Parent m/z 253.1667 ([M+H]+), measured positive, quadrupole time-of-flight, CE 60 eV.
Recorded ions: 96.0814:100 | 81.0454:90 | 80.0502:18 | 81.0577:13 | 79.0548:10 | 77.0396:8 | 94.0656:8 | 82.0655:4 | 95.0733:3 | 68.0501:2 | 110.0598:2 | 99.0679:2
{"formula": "C12H20N4O2", "smiles": "CNC(=O)CC1(O)CCCN(Cc2cc[nH]n2)C1"}
